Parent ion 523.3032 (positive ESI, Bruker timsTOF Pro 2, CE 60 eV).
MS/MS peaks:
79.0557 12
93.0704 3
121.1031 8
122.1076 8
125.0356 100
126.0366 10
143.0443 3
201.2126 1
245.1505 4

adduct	[2M+H]+
formula	C14H19N3O2
fragments	125.0356 C5H5N2O2+; 122.1076 C9H14+; 121.1031 C9H13+; 79.0557 C6H7+
smiles	COc1cc(C(=O)N2CC3(CCC3)C2C2CC2)n[nH]1
